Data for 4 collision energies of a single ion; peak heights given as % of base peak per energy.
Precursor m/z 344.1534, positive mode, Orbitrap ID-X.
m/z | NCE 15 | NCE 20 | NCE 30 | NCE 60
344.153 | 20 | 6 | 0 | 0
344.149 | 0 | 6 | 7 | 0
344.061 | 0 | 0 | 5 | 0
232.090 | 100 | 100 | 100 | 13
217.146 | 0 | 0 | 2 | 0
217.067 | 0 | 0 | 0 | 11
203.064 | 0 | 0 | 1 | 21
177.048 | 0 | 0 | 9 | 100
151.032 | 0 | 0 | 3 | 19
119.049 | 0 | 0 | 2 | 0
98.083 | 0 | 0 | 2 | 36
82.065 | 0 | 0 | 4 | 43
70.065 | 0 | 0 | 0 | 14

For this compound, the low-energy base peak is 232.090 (C12H14N3S+) and the high-energy base peak is 177.048 (C9H9N2S+).
Question: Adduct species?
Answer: [M+H]+
Question: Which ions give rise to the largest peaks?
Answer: 232.090 C12H14N3S+, 217.067 C11H11N3S+, 203.064 C11H11N2S+, 177.048 C9H9N2S+, 151.032 C7H7N2S+, 98.083 C5H10N2+, 82.065 C5H8N+, 70.065 C4H8N+
Question: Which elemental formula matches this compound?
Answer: C17H21N5OS
Question: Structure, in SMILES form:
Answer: CC(C)c1noc(CN2CCN(c3nsc4ccccc34)CC2)n1
